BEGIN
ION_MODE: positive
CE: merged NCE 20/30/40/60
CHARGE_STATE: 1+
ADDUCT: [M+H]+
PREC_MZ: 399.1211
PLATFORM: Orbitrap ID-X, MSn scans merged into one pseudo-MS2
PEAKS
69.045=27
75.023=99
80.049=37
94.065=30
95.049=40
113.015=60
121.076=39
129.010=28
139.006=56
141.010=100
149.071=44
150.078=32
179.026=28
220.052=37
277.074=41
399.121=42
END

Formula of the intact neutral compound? C20H19ClN4O3. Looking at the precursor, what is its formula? C20H20ClN4O3+. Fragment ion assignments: 141.010 C7H6ClO+; 129.010 C6H6ClO+; 113.015 C6H6Cl+; 95.049 C6H7O+; 80.049 C5H6N+; 75.023 C6H3+. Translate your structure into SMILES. c1(Cl)ccc(OCC(=O)N2CC(n3cc(COc4ccccc4)nn3)C2)cc1.
